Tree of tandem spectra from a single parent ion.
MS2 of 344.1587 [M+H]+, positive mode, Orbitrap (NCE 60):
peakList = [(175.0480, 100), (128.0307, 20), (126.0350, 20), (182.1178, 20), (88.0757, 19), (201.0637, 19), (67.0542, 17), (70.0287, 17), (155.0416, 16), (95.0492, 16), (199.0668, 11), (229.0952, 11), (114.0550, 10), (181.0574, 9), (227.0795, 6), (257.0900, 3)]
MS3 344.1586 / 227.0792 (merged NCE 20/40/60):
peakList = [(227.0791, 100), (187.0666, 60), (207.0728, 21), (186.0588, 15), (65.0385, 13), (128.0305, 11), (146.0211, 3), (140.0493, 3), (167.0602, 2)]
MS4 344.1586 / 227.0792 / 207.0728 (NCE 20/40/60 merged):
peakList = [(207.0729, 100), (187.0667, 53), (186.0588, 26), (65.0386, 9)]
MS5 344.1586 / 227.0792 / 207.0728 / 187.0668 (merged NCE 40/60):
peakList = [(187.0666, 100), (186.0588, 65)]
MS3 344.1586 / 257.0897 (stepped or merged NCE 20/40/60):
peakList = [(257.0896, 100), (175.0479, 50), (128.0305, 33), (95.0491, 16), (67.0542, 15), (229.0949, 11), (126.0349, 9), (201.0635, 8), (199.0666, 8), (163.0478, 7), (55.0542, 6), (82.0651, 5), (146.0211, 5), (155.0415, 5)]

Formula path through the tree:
C16H21F3N3O2+, minus C5H11NO2 gives C11H10F3N2+, minus FH gives C11H9F2N2+, minus FH gives C11H8FN2+
C16H21F3N3O2+, minus C4H9NO gives C12H12F3N2O+
- What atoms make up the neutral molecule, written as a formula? C16H20F3N3O2
- Proposed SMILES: O=C(C1CCN(c2ncccc2C(F)(F)F)CC1)N1CCOCC1
- Compound: 4-{1-[3-(trifluoromethyl)pyridin-2-yl]piperidine-4-carbonyl}morpholine
